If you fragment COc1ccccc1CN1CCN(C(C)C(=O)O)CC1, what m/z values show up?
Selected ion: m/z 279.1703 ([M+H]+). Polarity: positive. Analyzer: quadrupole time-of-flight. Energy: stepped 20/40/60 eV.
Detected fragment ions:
91.0548 100
121.0653 97
279.1714 68
93.0704 8
157.0978 4
84.0686 3
CCS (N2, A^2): 162.3
